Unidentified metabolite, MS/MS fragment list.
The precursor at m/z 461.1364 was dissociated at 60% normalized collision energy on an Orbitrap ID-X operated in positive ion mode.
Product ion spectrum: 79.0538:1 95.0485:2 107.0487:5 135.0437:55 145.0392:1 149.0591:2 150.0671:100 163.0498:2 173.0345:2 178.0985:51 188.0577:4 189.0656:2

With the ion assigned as [M+H]+, the free molecule has mass 461.1364 - 1.0073 = 460.1291.
formula_candidates=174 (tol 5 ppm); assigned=C22H24N2O7S; error=-2.8 ppm; rdbe=12
Fragments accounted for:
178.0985 C11H14O2+, loss of C11H11N2O5S
150.0671 C9H10O2+, loss of C13H15N2O5S
135.0437 C8H7O2+, loss of C14H18N2O5S
107.0487 C7H7O+, loss of C15H18N2O6S
Annotated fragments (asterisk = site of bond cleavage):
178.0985 *CC(*)c1ccc(OC)c(OCC)c1
150.0671 *c1ccc(OC)c(OCC)c1
107.0487 *c1ccc(OC)c(*)c1
Output: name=Apremilast; formula=C22H24N2O7S; smiles=CCOc1cc(C(CS(C)(=O)=O)N2C(=O)c3cccc(NC(C)=O)c3C2=O)ccc1OC
Based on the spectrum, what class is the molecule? Organoheterocyclic compounds > Isoindoles and derivatives > Isoindolines
